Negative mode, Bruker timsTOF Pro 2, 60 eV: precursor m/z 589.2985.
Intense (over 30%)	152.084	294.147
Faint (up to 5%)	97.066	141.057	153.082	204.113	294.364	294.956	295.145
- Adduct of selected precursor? [2M-H]-
- Identify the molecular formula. C14H21N3O4
- Annotated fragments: 294.147 C14H20N3O4-, 204.113 C11H14N3O-, 152.084 C7H10N3O-
- Ring/double-bond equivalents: 6
- Suggested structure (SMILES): C(=O)(NC1(CC(=O)O)CCOCC1)c1cc(CC)nn1C
